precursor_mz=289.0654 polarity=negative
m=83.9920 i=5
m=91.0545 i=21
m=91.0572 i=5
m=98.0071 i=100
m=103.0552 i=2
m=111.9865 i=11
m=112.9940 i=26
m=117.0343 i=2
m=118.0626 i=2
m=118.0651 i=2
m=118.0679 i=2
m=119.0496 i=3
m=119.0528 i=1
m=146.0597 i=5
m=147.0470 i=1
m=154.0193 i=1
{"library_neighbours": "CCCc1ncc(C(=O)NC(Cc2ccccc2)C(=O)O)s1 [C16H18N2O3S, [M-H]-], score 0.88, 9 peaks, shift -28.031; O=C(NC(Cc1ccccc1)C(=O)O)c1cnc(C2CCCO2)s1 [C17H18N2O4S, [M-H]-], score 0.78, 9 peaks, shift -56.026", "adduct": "[M-H]-", "formula": "C14H14N2O3S", "smiles": "Cc1ncc(C(=O)NC(Cc2ccccc2)C(=O)O)s1", "instrument": "Bruker timsTOF Pro 2", "collision_energy": "40 eV", "ccs": "168.6"}
